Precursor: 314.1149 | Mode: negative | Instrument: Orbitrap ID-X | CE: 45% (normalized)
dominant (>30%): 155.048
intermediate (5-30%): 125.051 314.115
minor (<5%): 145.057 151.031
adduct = [M-H]-
candidate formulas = C17H13N7 (-3.4 ppm), C12H24F2NO2PS (-3.7 ppm), C13H24ClF2NOS (-4.3 ppm), C11H17F4N3O3 (+5.0 ppm); 21 CHNOPSFCl formulas within 5 ppm
formula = C17H13N7
precursor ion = C17H12N7-
smiles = Cn1nccc1-c1ccnc2nc(-c3c[nH]c4ccccc34)nn12
